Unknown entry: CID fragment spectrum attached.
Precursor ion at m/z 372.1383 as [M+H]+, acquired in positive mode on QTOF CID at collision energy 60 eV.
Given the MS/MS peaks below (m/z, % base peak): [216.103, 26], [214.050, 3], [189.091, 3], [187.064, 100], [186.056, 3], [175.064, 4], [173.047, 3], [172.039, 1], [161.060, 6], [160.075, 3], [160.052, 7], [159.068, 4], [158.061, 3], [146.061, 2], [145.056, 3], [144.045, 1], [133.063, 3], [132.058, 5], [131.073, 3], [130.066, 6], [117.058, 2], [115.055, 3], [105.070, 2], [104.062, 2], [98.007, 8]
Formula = C19H21N3O3S
Smiles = CCOc1cc2c(c3[nH]c(C(=O)N(C)Cc4cscn4)cc13)OC(C)C2
